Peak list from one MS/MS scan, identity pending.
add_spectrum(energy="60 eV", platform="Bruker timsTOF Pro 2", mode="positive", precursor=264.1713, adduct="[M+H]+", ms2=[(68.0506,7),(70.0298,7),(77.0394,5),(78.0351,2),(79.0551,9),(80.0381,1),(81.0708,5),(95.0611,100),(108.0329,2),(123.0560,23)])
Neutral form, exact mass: 263.1634. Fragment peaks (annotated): 123.0560 C6H7N2O+; 95.0611 C5H7N2+; 81.0708 C6H9+; 79.0551 C6H7+; 77.0394 C6H5+; 70.0298 C3H4NO+; 68.0506 C4H6N+. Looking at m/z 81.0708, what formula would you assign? C6H9+. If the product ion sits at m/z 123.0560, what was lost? C8H15NO. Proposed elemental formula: C14H21N3O2. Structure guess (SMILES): Cn1nccc1CC(=O)N1CCOCC1C1CCC1. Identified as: 1-(3-cyclobutylmorpholin-4-yl)-2-(1-methyl-1H-pyrazol-5-yl)ethan-1-one.
